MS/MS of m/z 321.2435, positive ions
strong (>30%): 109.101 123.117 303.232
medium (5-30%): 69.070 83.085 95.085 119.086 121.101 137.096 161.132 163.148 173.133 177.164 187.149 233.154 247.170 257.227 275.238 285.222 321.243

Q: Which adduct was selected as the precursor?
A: [M+H]+
Q: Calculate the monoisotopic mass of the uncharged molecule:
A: 320.2351
Q: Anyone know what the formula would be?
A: C20H32O3
Q: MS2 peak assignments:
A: 303.232 C20H31O2+; 123.117 C9H15+; 109.101 C8H13+
Q: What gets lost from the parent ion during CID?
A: H2O (water) to 303.232
Q: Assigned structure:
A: CC1=C(CCC(C)CC(=O)O)C2(C)CCCC(C)(C)C2CC1=O
Q: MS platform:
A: Orbitrap ID-X
Q: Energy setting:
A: NCE 30
